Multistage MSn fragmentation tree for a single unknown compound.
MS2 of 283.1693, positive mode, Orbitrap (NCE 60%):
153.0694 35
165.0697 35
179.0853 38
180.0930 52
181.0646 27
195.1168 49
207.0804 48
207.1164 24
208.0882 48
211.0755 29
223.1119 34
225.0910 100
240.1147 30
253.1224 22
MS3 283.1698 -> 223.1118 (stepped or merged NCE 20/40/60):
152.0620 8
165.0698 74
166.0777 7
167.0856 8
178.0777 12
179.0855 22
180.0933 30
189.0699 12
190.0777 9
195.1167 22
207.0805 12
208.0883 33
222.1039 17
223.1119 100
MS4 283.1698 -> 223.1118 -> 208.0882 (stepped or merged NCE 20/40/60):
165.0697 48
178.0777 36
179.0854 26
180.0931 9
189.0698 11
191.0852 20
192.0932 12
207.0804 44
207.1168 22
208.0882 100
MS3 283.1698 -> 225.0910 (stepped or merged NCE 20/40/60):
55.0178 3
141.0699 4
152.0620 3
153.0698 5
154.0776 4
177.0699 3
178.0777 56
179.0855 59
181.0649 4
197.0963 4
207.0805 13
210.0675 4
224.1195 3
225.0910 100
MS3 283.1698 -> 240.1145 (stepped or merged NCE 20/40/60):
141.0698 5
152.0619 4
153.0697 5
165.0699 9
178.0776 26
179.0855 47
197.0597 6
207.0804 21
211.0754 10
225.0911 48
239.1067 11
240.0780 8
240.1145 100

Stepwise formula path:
C19H23O2+ -(C3H8O)-> C16H15O+ -(CH3)-> C15H12O+
C19H23O2+ -(C4H10)-> C15H13O2+
C19H23O2+ -(C3H7)-> C16H16O2+
State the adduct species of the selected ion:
[M+H]+
Elemental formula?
C19H22O2
Class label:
Lipids and lipid-like molecules / Prenol lipids
Natural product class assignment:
Terpenoids; Diterpenoids; Abietane diterpenoids
Annotated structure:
CC(C)C1=Cc2ccc3c(c2C(=O)C1=O)CCCC3(C)C
Known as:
Miltirone
Name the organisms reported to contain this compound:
Salvia miltiorrhiza, Salvia prionitis, Salvia officinalis, Salvia rosmarinus
